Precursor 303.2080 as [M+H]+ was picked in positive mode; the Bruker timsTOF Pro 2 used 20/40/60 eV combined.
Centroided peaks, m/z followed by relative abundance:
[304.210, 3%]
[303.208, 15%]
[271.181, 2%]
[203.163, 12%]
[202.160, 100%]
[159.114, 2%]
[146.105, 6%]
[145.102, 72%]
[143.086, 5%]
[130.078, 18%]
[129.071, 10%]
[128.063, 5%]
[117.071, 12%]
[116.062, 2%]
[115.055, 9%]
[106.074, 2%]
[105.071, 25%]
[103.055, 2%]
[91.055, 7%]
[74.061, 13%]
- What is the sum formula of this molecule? C18H26N2O2
- Inferred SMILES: COCC(N)C(=O)N(C1CC1)C1CC(c2ccccc2C)C1
- State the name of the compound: 2-amino-N-cyclopropyl-3-methoxy-N-[3-(2-methylphenyl)cyclobutyl]propanamide
